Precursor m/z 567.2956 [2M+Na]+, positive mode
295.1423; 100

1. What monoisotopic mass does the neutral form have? 272.1525
2. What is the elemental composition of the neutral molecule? C16H20N2O2
3. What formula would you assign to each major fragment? 295.1423 C16H20N2NaO2+
4. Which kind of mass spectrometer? Bruker timsTOF Pro 2
5. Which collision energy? 40 eV
6. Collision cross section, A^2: 231.7
